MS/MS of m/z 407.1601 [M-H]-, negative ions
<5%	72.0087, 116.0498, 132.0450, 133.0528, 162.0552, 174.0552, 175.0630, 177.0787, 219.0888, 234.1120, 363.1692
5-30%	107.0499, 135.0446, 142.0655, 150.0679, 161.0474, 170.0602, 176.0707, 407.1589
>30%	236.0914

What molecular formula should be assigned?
C23H24N2O5
RDBE:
13
What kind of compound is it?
Organoheterocyclic compounds > Indoles and derivatives > Tryptamines and derivatives
SMILES:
c12ccccc1c(CCC(=O)N1Cc3cc(OC)c(OC)cc3CC1C(=O)O)c[nH]2
Instrument:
Orbitrap ID-X, MSn scans merged into one pseudo-MS2
CE:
merged NCE 20/30/40/60
